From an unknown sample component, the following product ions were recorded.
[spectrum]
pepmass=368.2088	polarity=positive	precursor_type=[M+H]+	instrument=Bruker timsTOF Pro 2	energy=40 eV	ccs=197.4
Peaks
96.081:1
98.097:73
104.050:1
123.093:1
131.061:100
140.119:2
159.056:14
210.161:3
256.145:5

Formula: C20H25N5O2
Smiles: CC(C)c1nc(C2CCCCCN2C(=O)Cc2c[nH]c3ncccc23)no1
